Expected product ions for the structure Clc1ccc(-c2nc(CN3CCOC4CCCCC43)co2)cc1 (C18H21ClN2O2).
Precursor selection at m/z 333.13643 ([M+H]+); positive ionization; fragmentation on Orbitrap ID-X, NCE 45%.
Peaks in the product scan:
mz:
137.01487,164.02581,192.02071
rel. int.:
100,32,20
